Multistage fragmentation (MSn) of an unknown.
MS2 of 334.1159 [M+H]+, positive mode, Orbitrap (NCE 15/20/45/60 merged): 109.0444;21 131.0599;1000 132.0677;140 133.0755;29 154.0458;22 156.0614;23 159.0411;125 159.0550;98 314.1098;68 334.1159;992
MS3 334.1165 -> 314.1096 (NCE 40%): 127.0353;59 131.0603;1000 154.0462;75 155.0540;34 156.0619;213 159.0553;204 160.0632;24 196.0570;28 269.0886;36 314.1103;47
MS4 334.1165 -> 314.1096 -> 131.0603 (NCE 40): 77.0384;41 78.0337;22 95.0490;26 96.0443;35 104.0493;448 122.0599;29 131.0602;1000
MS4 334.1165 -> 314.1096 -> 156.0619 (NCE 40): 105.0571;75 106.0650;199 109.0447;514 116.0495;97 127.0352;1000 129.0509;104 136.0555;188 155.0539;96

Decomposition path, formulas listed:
C17H15F3N3O+ -(FH)-> C17H14F2N3O+ -(C9H7F2NO)-> C8H7N2+
C17H15F3N3O+ -(FH)-> C17H14F2N3O+ -(C9H6N2O)-> C8H8F2N+
Molecular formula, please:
C17H14F3N3O
Name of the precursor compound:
2-{1H-PYRROLO[2,3-B]PYRIDIN-3-YL}-N-{[4-(TRIFLUOROMETHYL)PHENYL]METHYL}ACETAMIDE
Predicted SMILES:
O=C(Cc1c[nH]c2ncccc12)NCc1ccc(C(F)(F)F)cc1
